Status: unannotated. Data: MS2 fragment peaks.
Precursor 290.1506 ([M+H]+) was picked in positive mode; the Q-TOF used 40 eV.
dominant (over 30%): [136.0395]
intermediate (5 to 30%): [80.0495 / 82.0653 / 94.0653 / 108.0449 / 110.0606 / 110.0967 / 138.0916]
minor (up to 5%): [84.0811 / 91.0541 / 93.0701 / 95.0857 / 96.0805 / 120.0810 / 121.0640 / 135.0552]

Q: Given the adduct [M+H]+, what is the neutral mass? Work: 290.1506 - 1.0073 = 289.1433 Da.
Even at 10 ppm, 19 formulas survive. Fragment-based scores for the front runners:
C8H19N9OS 0.0 ppm, 45%
C15H19N3O3 +2.4 ppm, 98%
C9H20N7O2P +5.9 ppm, 98%
C8H16FN9O2 +7.7 ppm, 98%
Candidate C15H19N3O3 preferred (+2.4 ppm, RDBE 8); candidates such as C9H20N7O2P achieve the same coverage only with more heteroatom kinds.
Consistent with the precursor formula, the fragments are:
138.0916 C8H12NO+, loss of C7H8N2O2
136.0395 C7H6NO2+, loss of C8H14N2O
110.0606 C6H8NO+, loss of C9H12N2O2
108.0449 C6H6NO+, loss of C9H14N2O2
82.0653 C5H8N+, loss of C10H12N2O3
Putative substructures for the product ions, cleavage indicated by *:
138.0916 *C1CCC(=O)NC12CCC2
136.0395 *C(=O)c1ccc(C)[nH]c1=O
110.0606 *c1ccc(C)[nH]c1=O
108.0449 *c1ccc(C)[nH]c1=O
Best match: 6-methyl-2-oxo-N-{6-oxo-5-azaspiro[3.5]nonan-9-yl}-1,2-dihydropyridine-3-carboxamide (C15H19N3O3), SMILES C12(CCC1)NC(=O)CCC2NC(=O)c1ccc(C)[nH]c1=O
